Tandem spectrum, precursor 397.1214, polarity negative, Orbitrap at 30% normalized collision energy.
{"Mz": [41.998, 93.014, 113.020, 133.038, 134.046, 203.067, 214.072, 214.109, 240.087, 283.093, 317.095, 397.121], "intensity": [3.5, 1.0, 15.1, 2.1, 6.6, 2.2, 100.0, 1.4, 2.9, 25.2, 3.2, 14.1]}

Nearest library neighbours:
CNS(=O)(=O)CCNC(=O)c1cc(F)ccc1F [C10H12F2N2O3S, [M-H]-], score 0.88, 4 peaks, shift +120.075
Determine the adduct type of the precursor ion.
[M-H]-
So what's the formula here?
C19H16F2N6O2
Deduced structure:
c1ccc(CNc2ncnc3c2cnn3CCNC(=O)c2ccc(F)cc2F)o1
Name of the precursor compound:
2,4-difluoro-N-(2-(4-((furan-2-ylmethyl)amino)-1H-pyrazolo(3,4-d)pyrimidin-1-yl)ethyl)benzamide
